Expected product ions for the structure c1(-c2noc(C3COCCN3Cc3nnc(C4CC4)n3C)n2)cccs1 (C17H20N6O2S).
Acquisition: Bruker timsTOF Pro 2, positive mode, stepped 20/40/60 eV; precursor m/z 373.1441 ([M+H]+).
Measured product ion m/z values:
68.0504 5
82.0661 5
98.0606 47
108.9986 6
110.0065 12
124.0874 15
136.0875 77
137.0173 100
193.0435 4
221.1403 93
222.0703 7
247.1195 3
250.0650 9
373.1445 94
CCS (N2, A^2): 180.3
